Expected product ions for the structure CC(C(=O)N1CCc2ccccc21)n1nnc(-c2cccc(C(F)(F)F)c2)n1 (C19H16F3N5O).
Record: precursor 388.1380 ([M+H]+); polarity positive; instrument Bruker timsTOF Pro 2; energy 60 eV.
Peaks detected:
s > 30 %: m/z 118.0656,128.0500,146.0974
m 5–30 %: m/z 77.0391,91.0552,101.0394,117.0590,120.0812,130.0660,131.0739,145.0267,146.0604,172.0376
w ≤ 5 %: m/z 103.0548,144.0814,289.0957
Collision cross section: 194.5
